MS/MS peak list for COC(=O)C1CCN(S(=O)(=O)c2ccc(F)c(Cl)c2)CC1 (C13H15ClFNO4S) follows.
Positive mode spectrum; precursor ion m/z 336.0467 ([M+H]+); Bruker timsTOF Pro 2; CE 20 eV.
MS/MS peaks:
# High (30-100%)
221.9791 [C7H6ClFNO2S+]; 276.0262 [C11H12ClFNO2S+]; 304.0212 [C12H12ClFNO3S+]
# Mid (5-30%)
192.9531 [C6H3ClFO2S+]; 336.0475 [C13H16ClFNO4S+]
CCS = 166.6
